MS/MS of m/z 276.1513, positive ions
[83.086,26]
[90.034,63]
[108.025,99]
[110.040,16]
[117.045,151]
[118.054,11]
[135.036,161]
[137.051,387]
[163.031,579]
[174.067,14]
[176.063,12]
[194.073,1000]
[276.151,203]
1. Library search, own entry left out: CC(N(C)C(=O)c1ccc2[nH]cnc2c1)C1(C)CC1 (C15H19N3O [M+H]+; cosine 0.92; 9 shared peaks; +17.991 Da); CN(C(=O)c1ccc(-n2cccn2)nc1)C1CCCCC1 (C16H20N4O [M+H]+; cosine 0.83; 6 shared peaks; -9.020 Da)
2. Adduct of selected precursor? [M+H]+
3. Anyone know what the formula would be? C15H18FN3O
4. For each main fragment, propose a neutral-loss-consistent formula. 194.073 C9H9FN3O+; 163.031 C8H4FN2O+; 137.051 C7H6FN2+; 135.036 C7H4FN2+; 117.045 C7H5N2+
5. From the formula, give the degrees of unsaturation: 8
6. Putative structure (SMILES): CN(C(=O)c1ccc2[nH]cnc2c1F)C1(C)CCCC1
7. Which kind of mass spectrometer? Bruker timsTOF Pro 2
8. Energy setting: 20/40/60 eV combined
9. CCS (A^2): 161.7
